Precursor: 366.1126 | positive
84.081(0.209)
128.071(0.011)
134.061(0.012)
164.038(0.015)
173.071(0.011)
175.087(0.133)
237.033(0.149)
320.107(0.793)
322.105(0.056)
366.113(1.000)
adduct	[M+H]+
formula	C16H19N3O5S
neutral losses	CH2O2 (formic acid (or H2O + CO)) to 320.107
groups	carboxylic acid, methoxy, sulfonamide, benzene ring, piperidine, pyrazole
smiles	COc1ccccc1-n1cc(S(=O)(=O)N2CCCCC2C(=O)O)cn1
instrument	Bruker timsTOF Pro 2
collision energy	20 eV
ccs	183.8
